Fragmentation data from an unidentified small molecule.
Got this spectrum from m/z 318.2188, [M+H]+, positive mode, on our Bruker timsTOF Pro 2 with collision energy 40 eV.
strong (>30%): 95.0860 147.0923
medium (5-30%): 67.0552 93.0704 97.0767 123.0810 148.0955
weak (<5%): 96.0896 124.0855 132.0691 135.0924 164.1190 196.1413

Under [M+H]+, neutral M equals 318.2188 - 1.0073 = 317.2115 Da.
10 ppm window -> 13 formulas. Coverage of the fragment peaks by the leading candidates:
C16H32NO3P -1.4 ppm, 89%
C17H32ClNO2 -2.0 ppm, 75%
C18H27N3O2 +3.8 ppm, 94%
m/z 97.0767 unexplained by C16H32NO3P; explained by C18H27N3O2 as C5H9N2+.
Final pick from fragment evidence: C18H27N3O2, at +3.8 ppm, RDBE 7.
Observed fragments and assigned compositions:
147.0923 C9H11N2+, loss of C9H17NO2
135.0924 C8H11N2+, loss of C10H17NO2
123.0810 C8H11O+, loss of C10H17N3O
97.0767 C5H9N2+, loss of C13H19NO2
95.0860 C7H11+, loss of C11H17N3O2
93.0704 C7H9+, loss of C11H19N3O2
67.0552 C5H7+, loss of C13H21N3O2
Parts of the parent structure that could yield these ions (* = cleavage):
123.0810 *C(=O)C(C)=C1CCCC1
97.0767 *c1nc(C)c(C)[nH]1
95.0860 *C(C)=C1CCCC1
93.0704 *C(C)=C1CCCC1
Annotation: COC1CC(c2nc(C)c(C)[nH]2)N(C(=O)C(C)=C2CCCC2)C1, C18H27N3O2
